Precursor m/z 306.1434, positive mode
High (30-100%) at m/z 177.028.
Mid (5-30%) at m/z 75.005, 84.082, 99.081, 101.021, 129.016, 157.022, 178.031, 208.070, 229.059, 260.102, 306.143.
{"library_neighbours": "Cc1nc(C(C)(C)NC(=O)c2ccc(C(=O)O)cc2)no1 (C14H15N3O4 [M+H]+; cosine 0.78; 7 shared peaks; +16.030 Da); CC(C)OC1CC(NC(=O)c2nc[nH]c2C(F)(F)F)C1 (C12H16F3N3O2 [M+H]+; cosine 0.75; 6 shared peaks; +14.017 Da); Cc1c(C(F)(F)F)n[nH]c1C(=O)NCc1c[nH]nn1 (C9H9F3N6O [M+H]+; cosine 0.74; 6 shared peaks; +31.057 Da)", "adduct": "[M+H]+", "neutral_mass": "305.1351", "formula": "C13H18F3N3O2", "fragments": "260.102 C11H13F3N3O+, 177.028 C6H4F3N2O+, 99.081 C6H11O+", "smiles": "CCOC1CC(N(C)C(=O)c2[nH]nc(C(F)(F)F)c2C)C1", "instrument": "Bruker timsTOF Pro 2", "collision_energy": "stepped 20/40/60 eV", "ccs": "165.2"}
